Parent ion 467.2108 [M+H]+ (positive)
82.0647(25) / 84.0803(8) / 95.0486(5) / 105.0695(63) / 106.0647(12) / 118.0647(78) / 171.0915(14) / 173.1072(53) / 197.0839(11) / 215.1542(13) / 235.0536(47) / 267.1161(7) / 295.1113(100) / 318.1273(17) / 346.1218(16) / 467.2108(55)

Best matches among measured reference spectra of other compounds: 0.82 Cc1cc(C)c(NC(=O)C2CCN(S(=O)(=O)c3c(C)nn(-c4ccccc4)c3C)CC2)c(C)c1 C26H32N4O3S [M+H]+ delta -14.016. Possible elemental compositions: C25H30N4O3S (-0.7 ppm), C26H23FN8 (+1.2 ppm), C18H33F3O10 (+2.0 ppm); 113 CHNOPSFCl formulas within 5 ppm. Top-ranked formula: C25H30N4O3S. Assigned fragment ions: 346.1218 C17H20N3O3S+; 318.1273 C16H20N3O2S+; 295.1113 C14H19N2O3S+; 235.0536 C11H11N2O2S+; 173.1072 C11H13N2+; 118.0647 C8H8N+; 105.0695 C8H9+; 82.0647 C5H8N+. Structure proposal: N(CCc1ccccc1)C(=O)C1CCN(S(=O)(=O)c2c(C)nn(-c3ccccc3)c2C)CC1. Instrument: Orbitrap ID-X. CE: NCE 20/30/60 merged.
